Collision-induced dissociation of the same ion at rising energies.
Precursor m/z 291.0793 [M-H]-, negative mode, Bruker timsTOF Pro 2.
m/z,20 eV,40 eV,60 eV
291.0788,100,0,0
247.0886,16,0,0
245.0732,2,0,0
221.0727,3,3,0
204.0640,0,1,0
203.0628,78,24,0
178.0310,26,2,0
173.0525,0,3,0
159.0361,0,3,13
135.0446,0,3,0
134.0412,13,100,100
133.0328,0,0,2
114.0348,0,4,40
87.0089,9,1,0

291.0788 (C14H12FN2O4-) rules the low-energy spectrum, and 134.0412 (C8H5FN-) rules the high-energy one.
1. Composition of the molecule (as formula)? C14H13FN2O4
2. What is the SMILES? O=C(O)C1CN(C(=O)c2cc3c(F)cccc3[nH]2)CCO1
3. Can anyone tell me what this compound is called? 4-(4-fluoro-1H-indole-2-carbonyl)morpholine-2-carboxylic acid
